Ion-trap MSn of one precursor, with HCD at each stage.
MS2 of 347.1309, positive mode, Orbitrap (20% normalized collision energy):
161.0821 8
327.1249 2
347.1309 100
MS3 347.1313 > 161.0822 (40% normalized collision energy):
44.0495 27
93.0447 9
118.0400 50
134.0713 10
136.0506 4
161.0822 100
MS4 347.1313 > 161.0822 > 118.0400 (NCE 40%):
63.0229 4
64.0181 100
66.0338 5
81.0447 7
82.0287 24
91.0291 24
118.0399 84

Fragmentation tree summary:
C17H17F2N4O2+ -(C9H8F2O2)-> C8H9N4+ -(C2H5N)-> C6H4N3+
Question: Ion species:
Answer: [M+H]+
Question: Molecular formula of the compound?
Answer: C17H16F2N4O2
Question: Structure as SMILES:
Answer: FC(F)Oc1cccc(C2CN(c3ncnc4[nH]ccc34)CCO2)c1
Question: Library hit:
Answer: 2-[3-(difluoromethoxy)phenyl]-4-{7H-pyrrolo[2,3-d]pyrimidin-4-yl}morpholine
